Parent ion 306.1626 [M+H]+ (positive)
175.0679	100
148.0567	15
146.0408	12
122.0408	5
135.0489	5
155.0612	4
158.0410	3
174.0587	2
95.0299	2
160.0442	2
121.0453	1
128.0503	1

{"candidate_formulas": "C14H25FNO3P (-0.9 ppm), C16H20FN3O2 (+4.5 ppm), C14H28NO2PS (-8.2 ppm); 23 CHNOPSFCl formulas within 10 ppm", "formula": "C16H20FN3O2", "smiles": "OC1(CNCc2cnn(-c3ccc(F)cc3)c2)CCOCC1", "name": "4-[({[1-(4-fluorophenyl)-1H-pyrazol-4-yl]methyl}amino)methyl]oxan-4-ol", "instrument": "Bruker timsTOF Pro 2", "collision_energy": "40 eV", "ccs": "181.4"}
